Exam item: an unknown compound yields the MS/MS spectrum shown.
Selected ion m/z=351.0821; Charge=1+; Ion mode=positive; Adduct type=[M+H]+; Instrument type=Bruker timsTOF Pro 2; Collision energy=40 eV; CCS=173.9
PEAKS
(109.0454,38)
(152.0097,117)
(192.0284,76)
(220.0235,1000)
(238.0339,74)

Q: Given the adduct [M+H]+, what is the neutral mass? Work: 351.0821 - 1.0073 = 350.0748 Da.
129 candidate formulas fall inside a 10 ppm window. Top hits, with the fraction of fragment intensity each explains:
C13H16F2N2O5S +0.1 ppm, 100%
C15H14N2O8 -0.5 ppm, 97%
C9H15FN8O2S2 +1.4 ppm, 100%
C12H14F3N4O3P -2.1 ppm, 100%
C16H15FN2O4S +3.3 ppm, 100%
Explained-intensity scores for C16H15FN2O4S and C13H16F2N2O5S are indistinguishable; the molecular formula is C16H15FN2O4S (+3.3 ppm, RDBE 10).
Interpreting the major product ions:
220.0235 C11H7FNOS+, loss of C5H9NO3
192.0284 C10H7FNS+, loss of C6H9NO4
109.0454 C7H6F+, loss of C9H10N2O4S; fluorobenzyl
Portions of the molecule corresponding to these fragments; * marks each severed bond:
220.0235 *C(=O)c1csc(Cc2ccccc2F)n1
192.0284 *c1csc(Cc2ccccc2F)n1
109.0454 *Cc1ccccc1F
Everything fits C1COC(C(=O)O)CN1C(=O)c1csc(Cc2ccccc2F)n1, a C16H15FN2O4S molecule.
